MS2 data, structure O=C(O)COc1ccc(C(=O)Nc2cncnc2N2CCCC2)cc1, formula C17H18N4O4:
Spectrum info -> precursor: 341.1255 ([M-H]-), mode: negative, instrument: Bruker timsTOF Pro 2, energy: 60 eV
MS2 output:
Mass | abundance
:--- | :---
93.0353 | 100
119.0364 | 67
94.0413 | 53
163.0991 | 51
135.0670 | 41
133.0515 | 23
109.0515 | 20
161.0826 | 17
92.0266 | 7
108.0448 | 7
108.0568 | 4
146.0587 | 2
67.0301 | 2
CCS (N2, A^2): 189.4
